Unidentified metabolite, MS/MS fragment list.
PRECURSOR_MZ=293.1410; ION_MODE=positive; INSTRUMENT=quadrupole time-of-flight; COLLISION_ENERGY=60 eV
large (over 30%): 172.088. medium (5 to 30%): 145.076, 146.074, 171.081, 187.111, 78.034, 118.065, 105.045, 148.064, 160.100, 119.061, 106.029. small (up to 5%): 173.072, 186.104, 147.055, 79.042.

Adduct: [M+H]+
Neutral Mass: 292.1324
Fragments: 172.088 C10H10N3+, 146.074 C8H8N3+, 145.076 C9H9N2+, 105.045 C6H5N2+, 78.034 C5H4N+
Formula: C17H16N4O
Rdbe: 12
Groups: amide, benzene ring, pyridine, imidazole
Smiles: Cn1c(C2CC2)nc2cc(NC(=O)c3ccncc3)ccc21
